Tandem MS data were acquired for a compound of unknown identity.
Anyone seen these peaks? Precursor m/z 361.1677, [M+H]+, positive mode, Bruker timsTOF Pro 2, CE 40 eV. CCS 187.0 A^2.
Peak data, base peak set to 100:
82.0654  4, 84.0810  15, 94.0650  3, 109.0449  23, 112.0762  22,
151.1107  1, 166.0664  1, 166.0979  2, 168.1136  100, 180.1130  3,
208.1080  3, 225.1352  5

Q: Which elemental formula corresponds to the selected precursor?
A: C18H22FN4O3+
Q: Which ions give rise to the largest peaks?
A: 168.1136 C8H14N3O+, 112.0762 C6H10NO+, 109.0449 C7H6F+
Q: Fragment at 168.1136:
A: C8H14N3O+
Q: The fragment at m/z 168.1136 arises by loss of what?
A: C10H8FNO2
Q: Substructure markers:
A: 109.0449 = fluorobenzyl, 84.0810 = tetrahydropyridinium (piperidine type)
Q: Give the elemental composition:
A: C18H21FN4O3
Q: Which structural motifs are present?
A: amide, benzene ring, piperidine, aryl fluoride
Q: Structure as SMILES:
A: Cc1noc(C2CCN(C(=O)CNC(=O)Cc3cccc(F)c3)CC2)n1
